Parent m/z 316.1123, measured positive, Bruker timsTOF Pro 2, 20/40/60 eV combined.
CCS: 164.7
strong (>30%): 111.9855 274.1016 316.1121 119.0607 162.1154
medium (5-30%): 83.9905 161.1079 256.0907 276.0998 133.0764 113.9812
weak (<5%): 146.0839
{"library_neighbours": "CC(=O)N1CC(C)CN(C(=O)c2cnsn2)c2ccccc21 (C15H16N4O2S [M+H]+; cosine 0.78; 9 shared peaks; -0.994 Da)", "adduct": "[M+H]+", "neutral_mass": "315.1041", "formula": "C16H17N3O2S", "precursor_ion": "C16H18N3O2S+", "rdbe": "10", "smiles": "CC(=O)N1CC(C)CN(C(=O)c2cscn2)c2ccccc21"}
